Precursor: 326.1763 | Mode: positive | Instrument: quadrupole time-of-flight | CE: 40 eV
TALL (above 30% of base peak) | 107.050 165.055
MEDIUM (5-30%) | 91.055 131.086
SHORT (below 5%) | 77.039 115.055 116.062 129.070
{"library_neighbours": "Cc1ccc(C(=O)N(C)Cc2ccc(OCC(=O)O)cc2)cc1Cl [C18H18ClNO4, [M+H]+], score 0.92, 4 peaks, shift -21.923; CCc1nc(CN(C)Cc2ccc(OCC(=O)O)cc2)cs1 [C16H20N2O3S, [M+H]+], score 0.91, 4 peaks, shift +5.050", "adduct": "[M+H]+", "neutral_mass": "325.1678", "formula": "C20H23NO3", "fragments": "165.055 C9H9O3+; 131.086 C10H11+; 129.070 C10H9+; 107.050 C7H7O+; 91.055 C7H7+", "smiles": "CN(Cc1ccc(OCC(=O)O)cc1)CC1CC1c1ccccc1", "name": "rac-2-(4-{[methyl({[(1R,2R)-2-phenylcyclopropyl]methyl})amino]methyl}phenoxy)acetic acid"}
